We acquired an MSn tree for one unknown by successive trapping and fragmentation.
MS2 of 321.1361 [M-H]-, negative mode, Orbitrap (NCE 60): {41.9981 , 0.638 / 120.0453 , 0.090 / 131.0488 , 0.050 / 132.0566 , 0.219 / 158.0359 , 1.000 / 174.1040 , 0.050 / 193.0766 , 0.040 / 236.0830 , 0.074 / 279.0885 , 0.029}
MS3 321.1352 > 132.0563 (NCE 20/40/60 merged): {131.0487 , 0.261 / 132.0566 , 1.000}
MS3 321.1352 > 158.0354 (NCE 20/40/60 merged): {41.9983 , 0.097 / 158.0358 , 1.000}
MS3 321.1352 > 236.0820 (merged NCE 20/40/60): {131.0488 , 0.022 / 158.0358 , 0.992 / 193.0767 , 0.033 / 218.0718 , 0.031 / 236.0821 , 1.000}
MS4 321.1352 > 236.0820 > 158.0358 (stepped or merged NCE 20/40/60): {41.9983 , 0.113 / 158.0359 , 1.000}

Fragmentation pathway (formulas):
C18H17N4O2- -(C11H11NO2)-> C7H6N3-
C18H17N4O2- -(C10H13NO)-> C8H4N3O-
C18H17N4O2- -(C4H7NO)-> C14H10N3O- -(C6H6)-> C8H4N3O-
- Elemental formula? C18H18N4O2
- Chemical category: Organoheterocyclic compounds / Benzimidazoles
- Structure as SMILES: c1c(C(N)=O)cccc1C(=O)Nc1nc2ccccc2n1CCC
- What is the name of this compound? Takinib
